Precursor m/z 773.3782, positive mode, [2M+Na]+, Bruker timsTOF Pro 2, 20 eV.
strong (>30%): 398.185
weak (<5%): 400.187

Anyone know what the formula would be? C23H25N3O2.
